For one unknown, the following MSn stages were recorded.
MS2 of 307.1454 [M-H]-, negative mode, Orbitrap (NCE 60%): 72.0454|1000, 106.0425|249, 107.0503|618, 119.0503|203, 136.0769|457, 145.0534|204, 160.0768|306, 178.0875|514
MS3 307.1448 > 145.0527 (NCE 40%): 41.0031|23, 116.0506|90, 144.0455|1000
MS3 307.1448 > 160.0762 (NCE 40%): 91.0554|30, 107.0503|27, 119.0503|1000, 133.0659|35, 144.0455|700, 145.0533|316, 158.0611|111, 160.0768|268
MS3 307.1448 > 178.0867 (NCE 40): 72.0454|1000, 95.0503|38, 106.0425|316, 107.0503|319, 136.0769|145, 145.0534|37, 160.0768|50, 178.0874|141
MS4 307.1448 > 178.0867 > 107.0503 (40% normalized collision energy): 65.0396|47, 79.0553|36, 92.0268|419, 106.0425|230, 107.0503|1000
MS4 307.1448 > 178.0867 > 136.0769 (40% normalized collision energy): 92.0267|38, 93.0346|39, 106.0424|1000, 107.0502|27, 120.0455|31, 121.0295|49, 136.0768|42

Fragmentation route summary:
C19H19N2O2- -(C10H12NO)-> C9H7NO-
C19H19N2O2- -(C9H9NO)-> C10H10NO-
C19H19N2O2- -(C9H7N)-> C10H12NO2- -(C3H5NO)-> C7H7O-
C19H19N2O2- -(C9H7N)-> C10H12NO2- -(C2H2O)-> C8H10NO-
Question: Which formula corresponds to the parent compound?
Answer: C19H20N2O2
Question: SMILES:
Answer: c1ccc(CN(C)C(=O)CCc2c[nH]c3ccccc23)cc1O
